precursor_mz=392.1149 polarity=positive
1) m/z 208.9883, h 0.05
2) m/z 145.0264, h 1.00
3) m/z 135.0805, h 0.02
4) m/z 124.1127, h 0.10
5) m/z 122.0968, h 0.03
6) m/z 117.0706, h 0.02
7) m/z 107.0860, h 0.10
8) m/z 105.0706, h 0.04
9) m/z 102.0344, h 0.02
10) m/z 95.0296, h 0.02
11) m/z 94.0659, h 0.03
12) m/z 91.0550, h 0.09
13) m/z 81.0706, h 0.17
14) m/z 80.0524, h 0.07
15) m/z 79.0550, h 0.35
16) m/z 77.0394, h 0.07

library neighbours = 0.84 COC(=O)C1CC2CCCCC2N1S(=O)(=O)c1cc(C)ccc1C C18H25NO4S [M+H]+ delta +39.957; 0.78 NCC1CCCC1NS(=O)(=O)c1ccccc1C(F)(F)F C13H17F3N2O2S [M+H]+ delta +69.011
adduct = [M+H]+
neutral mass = 391.1065
formula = C17H20F3NO4S
smiles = COC(=O)C1CC2CCCCC2N1S(=O)(=O)c1ccccc1C(F)(F)F
name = methyl 1-[2-(trifluoromethyl)benzenesulfonyl]-octahydro-1H-indole-2-carboxylate
instrument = Bruker timsTOF Pro 2
collision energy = 60 eV
ccs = 173.0
